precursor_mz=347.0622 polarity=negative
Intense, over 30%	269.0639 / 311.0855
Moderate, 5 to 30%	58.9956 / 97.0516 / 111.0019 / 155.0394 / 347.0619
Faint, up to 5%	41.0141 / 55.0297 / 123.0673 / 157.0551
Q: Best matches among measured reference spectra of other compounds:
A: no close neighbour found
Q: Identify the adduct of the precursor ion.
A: [M+Cl]-
Q: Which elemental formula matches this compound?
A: C10H16N8S2
Q: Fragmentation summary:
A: 311.0855 C10H15N8S2-; 269.0639 C9H13N6S2-; 111.0019 C4H3N2S-
Q: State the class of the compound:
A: Organoheterocyclic compounds > Azoles > Thiazoles
Q: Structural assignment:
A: CN=C(NC#N)NCCSCc1csc(N=C(N)N)n1
Q: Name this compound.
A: Tiotidine
Q: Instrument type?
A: Orbitrap ID-X
Q: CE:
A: NCE 15/20/60 merged
